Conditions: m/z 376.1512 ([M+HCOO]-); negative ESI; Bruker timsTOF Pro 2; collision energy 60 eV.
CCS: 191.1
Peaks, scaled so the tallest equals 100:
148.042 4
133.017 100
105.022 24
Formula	C17H21N3O4
Fragments	133.017 C7H3NO2-, 105.022 C6H3NO-
Smiles	COc1cc(C#N)ccc1OCCCC(=O)N1CCC(C(N)=O)C1
Name	1-[4-(4-cyano-2-methoxyphenoxy)butanoyl]pyrrolidine-3-carboxamide
